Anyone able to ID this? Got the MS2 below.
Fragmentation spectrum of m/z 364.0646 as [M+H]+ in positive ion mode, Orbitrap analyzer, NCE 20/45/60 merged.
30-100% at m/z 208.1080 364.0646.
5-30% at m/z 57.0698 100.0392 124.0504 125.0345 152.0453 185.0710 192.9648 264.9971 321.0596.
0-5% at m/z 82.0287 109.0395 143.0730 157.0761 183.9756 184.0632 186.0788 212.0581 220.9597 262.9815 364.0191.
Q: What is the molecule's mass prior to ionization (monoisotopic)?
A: 363.0582
Q: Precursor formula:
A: C16H19BrN3O2+
Q: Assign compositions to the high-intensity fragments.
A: 208.1080 C10H14N3O2+; 185.0710 C11H9N2O+; 152.0453 C6H6N3O2+
Q: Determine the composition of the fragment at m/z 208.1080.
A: C10H14N3O2+
Q: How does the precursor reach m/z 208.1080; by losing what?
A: C6H5Br
Q: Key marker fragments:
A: 57.0698 = butyl cation
Q: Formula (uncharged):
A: C16H18BrN3O2
Q: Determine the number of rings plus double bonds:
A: 9
Q: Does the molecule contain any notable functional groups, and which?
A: lactam, urea, benzene ring, aryl bromide
Q: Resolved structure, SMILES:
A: c1cc(Br)ccc1C1NC(=O)NC2=C1C(=O)N(CC(C)C)C2
